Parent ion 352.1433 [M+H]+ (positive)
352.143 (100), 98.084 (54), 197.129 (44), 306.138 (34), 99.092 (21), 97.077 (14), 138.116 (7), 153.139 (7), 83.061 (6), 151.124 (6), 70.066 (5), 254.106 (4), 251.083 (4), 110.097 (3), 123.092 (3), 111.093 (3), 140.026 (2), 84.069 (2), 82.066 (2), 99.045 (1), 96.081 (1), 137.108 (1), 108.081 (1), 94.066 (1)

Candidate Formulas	C14H25NO7S (+2.4 ppm), C17H22ClN3O3 (+3.0 ppm), C15H24ClF2N3S (+3.6 ppm), C13H26ClF3NO2P (+5.3 ppm), C12H23Cl2N7O (+5.4 ppm); 65 CHNOPSFCl formulas within 10 ppm
Formula	C17H22ClN3O3
Smiles	O=C(CN1CCN(C(C(=O)O)C2CC2)CC1)Nc1ccccc1Cl
Instrument	Bruker timsTOF Pro 2
Collision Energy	20/40/60 eV combined
Ccs	184.2
